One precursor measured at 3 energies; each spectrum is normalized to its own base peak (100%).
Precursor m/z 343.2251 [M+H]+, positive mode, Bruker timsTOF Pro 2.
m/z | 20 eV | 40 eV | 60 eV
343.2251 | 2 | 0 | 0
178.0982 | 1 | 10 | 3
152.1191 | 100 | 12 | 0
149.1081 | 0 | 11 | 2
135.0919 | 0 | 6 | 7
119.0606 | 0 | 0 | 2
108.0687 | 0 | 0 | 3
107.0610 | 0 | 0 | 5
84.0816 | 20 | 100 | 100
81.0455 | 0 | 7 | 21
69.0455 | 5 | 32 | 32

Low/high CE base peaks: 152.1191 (C8H14N3+) / 84.0816 (C5H10N+).
- Product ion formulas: 152.1191 C8H14N3+, 149.1081 C9H13N2+, 84.0816 C5H10N+, 81.0455 C4H5N2+, 69.0455 C3H5N2+
- Which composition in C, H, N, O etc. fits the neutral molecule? C18H26N6O
- In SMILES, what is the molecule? O=C(NCc1ccn(C2CCCC2)n1)N1CCCCC1c1ncc[nH]1
- Exam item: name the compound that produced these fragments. N-[(1-cyclopentyl-1H-pyrazol-3-yl)methyl]-2-(1H-imidazol-2-yl)piperidine-1-carboxamide
